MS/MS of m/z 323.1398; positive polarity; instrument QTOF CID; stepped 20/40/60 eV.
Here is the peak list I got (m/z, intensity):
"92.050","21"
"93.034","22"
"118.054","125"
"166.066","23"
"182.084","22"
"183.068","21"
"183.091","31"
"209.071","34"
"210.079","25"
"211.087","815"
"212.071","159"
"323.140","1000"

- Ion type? [M+H]+
- Monoisotopic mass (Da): 322.1317
- Identify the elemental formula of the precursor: C19H19N2O3+
- Top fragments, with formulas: 211.087 C13H11N2O+; 209.071 C13H9N2O+; 183.091 C12H11N2+
- Assignment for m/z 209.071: C13H9N2O+
- what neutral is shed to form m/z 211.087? C6H8O2
- what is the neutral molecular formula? C19H18N2O3
- rdbe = 12
- Functional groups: amide; benzene ring
- Candidate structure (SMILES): O=C(Nc1ccc(-c2nc3ccccc3o2)cc1)C1CCOCC1
- Assigned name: N-[4-(1,3-benzoxazol-2-yl)phenyl]oxane-4-carboxamide
